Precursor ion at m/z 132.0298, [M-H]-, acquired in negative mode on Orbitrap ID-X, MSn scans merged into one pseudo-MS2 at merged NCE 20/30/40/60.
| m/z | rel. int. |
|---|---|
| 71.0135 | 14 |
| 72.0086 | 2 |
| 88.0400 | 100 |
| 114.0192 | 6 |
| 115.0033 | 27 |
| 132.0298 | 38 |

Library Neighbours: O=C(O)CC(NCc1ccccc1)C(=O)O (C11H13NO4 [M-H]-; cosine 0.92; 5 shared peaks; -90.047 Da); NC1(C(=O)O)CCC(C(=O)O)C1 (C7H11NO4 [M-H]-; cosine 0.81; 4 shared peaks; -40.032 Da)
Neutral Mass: 133.0375
Formula: C4H7NO4
Precursor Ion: C4H6NO4-
Np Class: Amino acids and Peptides > Small peptides
Smiles: NC(CC(=O)O)C(=O)O
Reported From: Caenorhabditis elegans, Homo sapiens, Escherichia coli, among others
